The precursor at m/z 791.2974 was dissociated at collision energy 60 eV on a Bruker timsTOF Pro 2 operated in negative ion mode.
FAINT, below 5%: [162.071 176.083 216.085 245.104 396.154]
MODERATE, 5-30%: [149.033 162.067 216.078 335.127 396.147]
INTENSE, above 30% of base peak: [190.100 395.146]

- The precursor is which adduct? [2M-H]-
- Molecular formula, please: C17H19F3N6O2
- Which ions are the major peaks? 216.078 C11H10N3O2-, 162.067 C8H8N3O-, 149.033 C5H4F3N2-
- Structural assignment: Cc1nc2cc(O)nn2c(C)c1CCC(=O)NCc1c(C(F)(F)F)cnn1C
